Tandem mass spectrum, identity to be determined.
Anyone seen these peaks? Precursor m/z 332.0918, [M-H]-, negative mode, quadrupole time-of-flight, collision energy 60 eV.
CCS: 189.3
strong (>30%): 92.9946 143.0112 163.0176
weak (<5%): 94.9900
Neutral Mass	333.0988
Fragments	163.0176 C7H3F4-, 143.0112 C7H2F3-
Formula	C15H15F4NO3
Smiles	C1(NC(=O)c2ccc(F)c(C(F)(F)F)c2)CCC(C(=O)O)CC1
